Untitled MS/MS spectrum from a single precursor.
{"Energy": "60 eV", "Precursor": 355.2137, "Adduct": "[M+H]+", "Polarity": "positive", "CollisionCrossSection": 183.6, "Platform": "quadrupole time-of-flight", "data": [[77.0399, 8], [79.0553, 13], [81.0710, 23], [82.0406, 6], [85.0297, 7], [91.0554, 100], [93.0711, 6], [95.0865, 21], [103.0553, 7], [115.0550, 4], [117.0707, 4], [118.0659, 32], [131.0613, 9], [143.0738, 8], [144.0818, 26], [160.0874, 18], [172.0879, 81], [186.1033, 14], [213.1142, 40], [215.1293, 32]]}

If [M+H]+ is correct, the neutral compound is 355.2137 - 1.0073 = 354.2064 Da.
Of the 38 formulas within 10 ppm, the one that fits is C20H26N4O2 (+2.4 ppm, RDBE 10).
Key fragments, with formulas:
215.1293 C12H15N4+, loss of C8H12O2
213.1142 C12H13N4+, loss of C8H14O2
172.0879 C10H10N3+, loss of C10H17NO2
118.0659 C8H8N+, loss of C12H19N3O2
91.0554 C7H7+, loss of C13H20N4O2; benzyl/tropylium
Assign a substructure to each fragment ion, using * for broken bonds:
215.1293 *N1CCn2c(Cc3ccccc3)nnc2C1
213.1142 *N1CCn2c(Cc3ccccc3)nnc2C1
91.0554 *Cc1ccccc1
Formula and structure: C20H26N4O2; CC1CCC(CCC(=O)N2CCn3c(Cc4ccccc4)nnc3C2)O1
